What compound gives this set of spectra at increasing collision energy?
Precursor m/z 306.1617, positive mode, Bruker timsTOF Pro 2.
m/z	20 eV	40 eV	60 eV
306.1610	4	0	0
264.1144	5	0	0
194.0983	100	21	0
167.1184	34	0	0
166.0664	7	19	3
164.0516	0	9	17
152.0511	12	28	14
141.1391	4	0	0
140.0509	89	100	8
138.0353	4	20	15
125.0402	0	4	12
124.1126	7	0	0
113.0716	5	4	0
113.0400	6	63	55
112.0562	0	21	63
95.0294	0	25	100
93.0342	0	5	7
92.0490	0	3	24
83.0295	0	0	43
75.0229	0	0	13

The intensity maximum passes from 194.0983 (C11H13FNO+) at low energy to 95.0294 (C6H4F+) at high energy.
What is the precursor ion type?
[M+H]+
What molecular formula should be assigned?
C16H20FN3O2
Putative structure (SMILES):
CCCc1noc(CNc2cc(F)ccc2OCC2CC2)n1
